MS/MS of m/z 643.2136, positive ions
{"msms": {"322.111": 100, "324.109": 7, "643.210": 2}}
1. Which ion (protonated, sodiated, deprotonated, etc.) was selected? [2M+H]+
2. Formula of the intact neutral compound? C16H19NO4S
3. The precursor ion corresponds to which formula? C32H39N2O8S2+
4. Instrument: Bruker timsTOF Pro 2
5. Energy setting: 20 eV
6. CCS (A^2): 230.9
